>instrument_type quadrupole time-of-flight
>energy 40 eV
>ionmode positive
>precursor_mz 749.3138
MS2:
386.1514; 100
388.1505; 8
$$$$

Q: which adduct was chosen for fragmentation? [2M+Na]+. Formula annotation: C18H25N3O3S.
